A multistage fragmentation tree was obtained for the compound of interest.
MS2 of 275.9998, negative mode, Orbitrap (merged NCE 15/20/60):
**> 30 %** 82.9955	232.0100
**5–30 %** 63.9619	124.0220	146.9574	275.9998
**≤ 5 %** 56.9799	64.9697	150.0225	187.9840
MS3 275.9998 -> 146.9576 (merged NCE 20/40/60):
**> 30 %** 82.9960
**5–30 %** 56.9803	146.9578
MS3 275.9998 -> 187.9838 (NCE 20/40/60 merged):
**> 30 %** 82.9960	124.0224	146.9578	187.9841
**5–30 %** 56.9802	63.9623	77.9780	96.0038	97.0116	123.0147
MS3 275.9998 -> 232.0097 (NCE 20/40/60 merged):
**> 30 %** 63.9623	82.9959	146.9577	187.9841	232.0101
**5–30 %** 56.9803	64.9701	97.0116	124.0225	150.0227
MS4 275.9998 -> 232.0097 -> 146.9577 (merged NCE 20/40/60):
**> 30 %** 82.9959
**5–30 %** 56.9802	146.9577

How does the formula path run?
C9H10NO5S2- -(C5H7NO3)-> C4H3O2S2-
C9H10NO5S2- -(C3H4O3)-> C6H6NO2S2-
C9H10NO5S2- -(CO2)-> C8H10NO3S2- -(C4H7NO)-> C4H3O2S2-
Which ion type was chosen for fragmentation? [M-H]-. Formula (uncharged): C9H11NO5S2. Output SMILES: O=C(O)c1cc(S(=O)(=O)N2CCOCC2)cs1.
